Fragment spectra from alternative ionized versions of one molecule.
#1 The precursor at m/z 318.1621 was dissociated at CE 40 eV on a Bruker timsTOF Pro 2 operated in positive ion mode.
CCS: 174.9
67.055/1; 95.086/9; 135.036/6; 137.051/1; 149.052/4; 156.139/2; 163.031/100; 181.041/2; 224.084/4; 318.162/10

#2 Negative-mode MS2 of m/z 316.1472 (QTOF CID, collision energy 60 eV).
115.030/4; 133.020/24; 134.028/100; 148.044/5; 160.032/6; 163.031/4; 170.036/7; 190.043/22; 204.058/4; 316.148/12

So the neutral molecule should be 317.1548 from 318.1621 as [M+H]+; 317.1545 from 316.1472 as [M-H]-.
formula	C17H20FN3O2
fragments	from the [M-H]- precursor, 190.043 C9H5FN3O-, 170.036 C9H4N3O-, 160.032 C8H3FN3-, 134.028 C7H3FN2-, 133.020 C7H2FN2-
smiles	c1(C(=O)N2CCOC3(CCCCC3)C2)cc2[nH]cnc2cc1F
